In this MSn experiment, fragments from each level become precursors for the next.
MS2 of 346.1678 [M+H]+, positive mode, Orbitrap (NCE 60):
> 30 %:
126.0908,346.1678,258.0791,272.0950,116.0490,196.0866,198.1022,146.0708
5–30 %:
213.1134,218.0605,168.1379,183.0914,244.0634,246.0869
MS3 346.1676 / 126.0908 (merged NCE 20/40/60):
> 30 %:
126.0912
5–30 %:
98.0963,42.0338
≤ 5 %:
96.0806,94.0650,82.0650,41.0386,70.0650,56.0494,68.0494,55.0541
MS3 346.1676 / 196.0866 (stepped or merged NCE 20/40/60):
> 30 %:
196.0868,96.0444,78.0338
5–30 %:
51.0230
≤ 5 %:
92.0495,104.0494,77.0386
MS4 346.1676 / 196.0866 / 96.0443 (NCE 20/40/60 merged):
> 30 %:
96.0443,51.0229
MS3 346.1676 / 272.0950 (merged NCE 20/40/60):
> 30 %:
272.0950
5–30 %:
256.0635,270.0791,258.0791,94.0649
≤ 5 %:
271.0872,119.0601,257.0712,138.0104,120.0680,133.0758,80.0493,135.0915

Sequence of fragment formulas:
C19H25ClN3O+, minus C7H15ClO gives C12H10N3+
C19H25ClN3O+, minus C4H10O gives C15H15ClN3+
- Proposed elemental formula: C19H24ClN3O
- Deduced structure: c1cc(Cl)ccc1-c1nc(C)c(CCCC)c(N2CCOCC2)n1
